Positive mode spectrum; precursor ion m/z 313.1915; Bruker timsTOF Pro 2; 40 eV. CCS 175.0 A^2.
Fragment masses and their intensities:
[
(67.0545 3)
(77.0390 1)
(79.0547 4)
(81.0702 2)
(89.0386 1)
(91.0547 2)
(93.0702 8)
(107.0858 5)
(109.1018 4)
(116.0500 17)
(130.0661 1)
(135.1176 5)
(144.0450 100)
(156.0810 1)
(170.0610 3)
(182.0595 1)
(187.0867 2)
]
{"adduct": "[M+H]+", "formula": "C19H24N2O2", "smiles": "O=C(NC1CCOC2(CCCCC2)C1)c1cccc2cc[nH]c12"}
